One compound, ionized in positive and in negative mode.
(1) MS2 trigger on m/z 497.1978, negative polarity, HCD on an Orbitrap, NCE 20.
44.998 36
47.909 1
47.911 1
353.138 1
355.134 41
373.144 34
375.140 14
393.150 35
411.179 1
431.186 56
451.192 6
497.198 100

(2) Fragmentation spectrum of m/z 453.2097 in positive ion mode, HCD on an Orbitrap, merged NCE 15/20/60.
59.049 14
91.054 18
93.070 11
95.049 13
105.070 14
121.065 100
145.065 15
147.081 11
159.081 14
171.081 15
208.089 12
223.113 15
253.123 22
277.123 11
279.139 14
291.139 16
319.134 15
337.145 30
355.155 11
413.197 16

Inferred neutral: 452.1996 from 497.1978 as [M+HCOO]-; 452.2024 from 453.2097 as [M+H]+
1. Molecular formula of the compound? C24H30F2O6
2. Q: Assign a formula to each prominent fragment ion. from the [M+HCOO]- precursor, 451.192 C24H29F2O6-; 431.186 C24H28FO6-
3. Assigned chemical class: Steroids and steroid derivatives / Hydroxysteroids
4. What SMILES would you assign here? CC1(C)OC2CC3C4CC(F)C5=CC(=O)C=CC5(C)C4(F)C(O)CC3(C)C2(C(=O)CO)O1
5. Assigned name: Fluocinolone acetonide
